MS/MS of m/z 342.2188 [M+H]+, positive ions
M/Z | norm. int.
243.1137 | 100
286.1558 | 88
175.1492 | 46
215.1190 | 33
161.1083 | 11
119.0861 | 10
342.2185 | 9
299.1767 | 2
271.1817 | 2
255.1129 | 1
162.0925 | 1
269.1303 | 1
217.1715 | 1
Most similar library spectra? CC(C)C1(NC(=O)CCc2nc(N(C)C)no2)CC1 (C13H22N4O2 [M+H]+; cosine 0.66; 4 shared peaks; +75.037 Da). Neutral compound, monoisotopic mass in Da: 341.2103. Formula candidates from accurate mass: C11H29FN7O2P (+3.2 ppm), C20H27N3O2 (+3.5 ppm), C17H31N3O2S (-6.4 ppm), C15H25F2N7 (-7.1 ppm), C14H32ClN3O4 (+9.9 ppm); 28 CHNOPSFCl formulas within 10 ppm. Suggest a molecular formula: C20H27N3O2. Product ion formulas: 286.1558 C16H20N3O2+, 243.1137 C14H15N2O2+, 215.1190 C13H15N2O+, 175.1492 C13H19+, 161.1083 C10H13N2+, 119.0861 C9H11+. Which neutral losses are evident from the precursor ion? C4H8 (butene) to 286.1558. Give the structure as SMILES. Cc1cc(C(C)(C)C)cc(C)c1Cc1noc(C2CC(=O)N(C)C2)n1. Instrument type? Bruker timsTOF Pro 2. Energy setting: 20 eV. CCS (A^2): 188.5.
